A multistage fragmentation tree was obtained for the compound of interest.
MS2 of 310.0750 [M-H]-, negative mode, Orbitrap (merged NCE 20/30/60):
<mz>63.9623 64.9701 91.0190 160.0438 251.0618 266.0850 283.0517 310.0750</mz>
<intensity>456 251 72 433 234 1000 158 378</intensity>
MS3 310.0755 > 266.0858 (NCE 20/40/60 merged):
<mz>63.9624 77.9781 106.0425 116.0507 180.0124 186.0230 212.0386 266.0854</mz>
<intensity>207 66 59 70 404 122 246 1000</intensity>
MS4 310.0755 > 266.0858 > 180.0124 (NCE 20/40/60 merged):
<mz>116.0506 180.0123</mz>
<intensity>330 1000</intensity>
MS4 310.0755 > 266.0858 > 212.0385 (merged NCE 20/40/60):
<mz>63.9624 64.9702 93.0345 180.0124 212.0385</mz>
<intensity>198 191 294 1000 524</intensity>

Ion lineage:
C14H16NO5S- -(CO2)-> C13H16NO3S- -(C5H10O)-> C8H6NO2S-
C14H16NO5S- -(CO2)-> C13H16NO3S- -(C4H6)-> C9H10NO3S-
Formula: C14H17NO5S
Smiles: COc1cc(C(=O)O)ccc1S(=O)(=O)NC1CC=CCC1
